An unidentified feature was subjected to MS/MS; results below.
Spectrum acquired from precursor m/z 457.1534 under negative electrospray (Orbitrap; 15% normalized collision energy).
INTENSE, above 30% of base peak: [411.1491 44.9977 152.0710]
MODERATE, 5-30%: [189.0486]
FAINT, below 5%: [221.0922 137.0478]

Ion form [M+HCOO]-; neutral M computed as 457.1534 - 44.9982 = 412.1552.
Taking C21H24N4O3S from the 82 candidates at 5 ppm (-4.2 ppm error, RDBE 12).
Major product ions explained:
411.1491 C21H23N4O3S-, loss of formic acid from the adduct (CH2O2)
221.0922 C11H13N2O3-, loss of C11H12N2O2S
189.0486 C10H9N2S-, loss of C12H16N2O5
152.0710 C8H10NO2-, loss of C14H15N3O3S
Observed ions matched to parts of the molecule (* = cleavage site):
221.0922 *CCNC(=O)Nc1cccc(OC)c1OC
189.0486 *n1nc(-c2ccsc2)cc1C1CC1
152.0710 *Nc1cccc(OC)c1OC
This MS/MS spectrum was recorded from O(C)c1c(NC(=O)NCCn2nc(-c3ccsc3)cc2C2CC2)cccc1OC, which has the formula C21H24N4O3S.
